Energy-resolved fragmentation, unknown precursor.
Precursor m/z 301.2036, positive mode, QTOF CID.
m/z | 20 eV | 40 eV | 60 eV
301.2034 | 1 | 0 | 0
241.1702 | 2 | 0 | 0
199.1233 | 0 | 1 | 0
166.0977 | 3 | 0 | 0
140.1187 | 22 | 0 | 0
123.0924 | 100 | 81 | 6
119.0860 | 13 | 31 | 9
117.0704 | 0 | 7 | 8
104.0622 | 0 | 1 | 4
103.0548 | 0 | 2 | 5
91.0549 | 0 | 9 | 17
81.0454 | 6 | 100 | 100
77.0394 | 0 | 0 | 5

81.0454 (C4H5N2+) becomes the base peak at high energy, while 123.0924 (C7H11N2+) holds that role at low energy.
ADDUCT	[M+H]+
FRAGMENTS	140.1187 C7H14N3+, 123.0924 C7H11N2+, 119.0860 C9H11+, 91.0549 C7H7+, 81.0454 C4H5N2+
FORMULA	C17H24N4O
SMILES	CCc1ccccc1CNC(=O)NCc1ccn(C(C)C)n1
